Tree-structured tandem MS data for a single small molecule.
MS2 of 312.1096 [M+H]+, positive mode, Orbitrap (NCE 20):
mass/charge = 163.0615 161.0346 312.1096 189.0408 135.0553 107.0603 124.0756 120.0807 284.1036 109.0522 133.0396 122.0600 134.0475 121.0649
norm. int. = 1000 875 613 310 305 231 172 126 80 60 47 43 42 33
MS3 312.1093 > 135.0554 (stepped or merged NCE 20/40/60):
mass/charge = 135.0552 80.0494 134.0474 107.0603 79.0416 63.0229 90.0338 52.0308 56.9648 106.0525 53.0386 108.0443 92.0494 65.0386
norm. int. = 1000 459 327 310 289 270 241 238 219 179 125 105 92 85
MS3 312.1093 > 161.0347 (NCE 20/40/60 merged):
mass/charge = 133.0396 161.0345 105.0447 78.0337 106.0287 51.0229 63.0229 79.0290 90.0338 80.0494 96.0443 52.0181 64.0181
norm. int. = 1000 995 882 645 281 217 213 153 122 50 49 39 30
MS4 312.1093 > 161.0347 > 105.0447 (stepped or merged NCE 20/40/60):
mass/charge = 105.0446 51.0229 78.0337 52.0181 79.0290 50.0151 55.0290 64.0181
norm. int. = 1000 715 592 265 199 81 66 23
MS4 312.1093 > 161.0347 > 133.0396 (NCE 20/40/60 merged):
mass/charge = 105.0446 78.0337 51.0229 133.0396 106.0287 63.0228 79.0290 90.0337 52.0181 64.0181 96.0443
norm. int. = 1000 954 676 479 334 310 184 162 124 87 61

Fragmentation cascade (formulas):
C15H14N5O3+ -(C8H7N3O2)-> C7H7N2O+
FORMULA	C15H13N5O3
SMILES	COc1ccc(NC(=O)Nc2ccc3[nH]nnc(=O)c3c2)cc1
